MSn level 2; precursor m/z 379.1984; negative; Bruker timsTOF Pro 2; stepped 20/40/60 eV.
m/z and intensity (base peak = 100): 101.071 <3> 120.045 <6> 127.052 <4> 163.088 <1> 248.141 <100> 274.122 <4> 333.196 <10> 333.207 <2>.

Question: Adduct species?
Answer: [M+HCOO]-
Question: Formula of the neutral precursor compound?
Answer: C17H26N4O3
Question: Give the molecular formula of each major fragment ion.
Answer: 333.196 C17H25N4O3-, 274.122 C14H16N3O3-, 248.141 C13H18N3O2-, 127.052 C5H7N2O2-, 120.045 C7H6NO-
Question: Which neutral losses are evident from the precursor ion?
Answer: CH2O2 (formic acid from the adduct) to 333.196
Question: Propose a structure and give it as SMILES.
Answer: CCCNC(=O)NC(C)(C)C(=O)NCCNC(=O)c1ccccc1
